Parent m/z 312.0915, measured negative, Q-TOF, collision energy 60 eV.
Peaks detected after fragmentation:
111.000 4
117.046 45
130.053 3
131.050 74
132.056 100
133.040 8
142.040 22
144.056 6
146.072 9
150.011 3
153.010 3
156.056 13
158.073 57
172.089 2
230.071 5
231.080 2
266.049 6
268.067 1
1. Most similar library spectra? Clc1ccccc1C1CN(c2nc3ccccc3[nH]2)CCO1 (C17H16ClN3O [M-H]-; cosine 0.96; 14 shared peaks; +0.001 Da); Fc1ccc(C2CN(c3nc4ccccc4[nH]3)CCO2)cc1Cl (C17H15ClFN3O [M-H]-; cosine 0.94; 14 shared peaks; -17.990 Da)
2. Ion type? [M-H]-
3. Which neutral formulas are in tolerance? C13H17FN3O3P (-1.2 ppm), C14H17ClFN3O2 (-1.8 ppm), C17H16ClN3O (+1.9 ppm), C12H21F2NO2S2 (+1.9 ppm), C10H13ClFN9 (+6.8 ppm); 46 CHNOPSFCl formulas within 10 ppm
4. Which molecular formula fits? C17H16ClN3O
5. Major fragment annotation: 158.073 C9H8N3-, 142.040 C8H4N3-, 132.056 C7H6N3-, 131.050 C9H7O-, 117.046 C7H5N2-
6. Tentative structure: c12ccccc1[nH]c(N1CCOC(c3ccc(Cl)cc3)C1)n2
